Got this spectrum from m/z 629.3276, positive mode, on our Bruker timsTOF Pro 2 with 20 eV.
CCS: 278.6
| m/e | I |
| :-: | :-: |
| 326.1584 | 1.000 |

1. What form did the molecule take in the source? [2M+Na]+
2. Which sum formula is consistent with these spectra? C15H21N5O2
3. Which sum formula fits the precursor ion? C30H42N10NaO4+
4. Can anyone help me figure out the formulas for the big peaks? 326.1584 C15H21N5NaO2+
